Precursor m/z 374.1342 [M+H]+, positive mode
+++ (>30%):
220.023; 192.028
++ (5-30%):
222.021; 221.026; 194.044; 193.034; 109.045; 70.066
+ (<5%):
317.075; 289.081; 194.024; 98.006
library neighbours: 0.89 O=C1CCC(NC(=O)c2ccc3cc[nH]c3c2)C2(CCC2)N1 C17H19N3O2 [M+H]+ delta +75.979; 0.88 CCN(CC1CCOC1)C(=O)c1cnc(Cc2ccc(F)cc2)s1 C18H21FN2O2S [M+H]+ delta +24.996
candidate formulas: C27H16FN (+0.7 ppm), C19H20FN3O2S (+2.4 ppm), C17H28NO2PS2 (-8.0 ppm); 102 CHNOPSFCl formulas within 10 ppm
formula: C19H20FN3O2S
fragments: 220.023 C11H7FNOS+, 194.044 C10H9FNS+, 192.028 C10H7FNS+
smiles: O=C(NC1CC1)C1CCCN1C(=O)c1cnc(Cc2ccccc2F)s1
name: N-cyclopropyl-1-{2-[(2-fluorophenyl)methyl]-1,3-thiazole-5-carbonyl}pyrrolidine-2-carboxamide
instrument: Bruker timsTOF Pro 2
collision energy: 40 eV
ccs: 190.9
